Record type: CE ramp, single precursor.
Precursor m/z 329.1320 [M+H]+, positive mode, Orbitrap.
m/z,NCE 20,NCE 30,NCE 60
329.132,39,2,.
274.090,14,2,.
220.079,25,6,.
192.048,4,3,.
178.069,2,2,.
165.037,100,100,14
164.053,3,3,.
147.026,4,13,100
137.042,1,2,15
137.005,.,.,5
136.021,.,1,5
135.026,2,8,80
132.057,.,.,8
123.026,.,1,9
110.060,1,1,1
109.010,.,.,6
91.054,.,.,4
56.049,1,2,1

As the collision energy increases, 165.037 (C9H9OS+) gives way to 147.026 (C9H7S+) as the dominant ion.
Fragments: 220.079 C12H14NOS+; 165.037 C9H9OS+; 147.026 C9H7S+; 137.042 C8H9S+; 135.026 C8H7S+
Formula: C18H20N2O2S
Smiles: CCSc1ccccc1C(=O)N1CC(Oc2ccnc(C)c2)C1
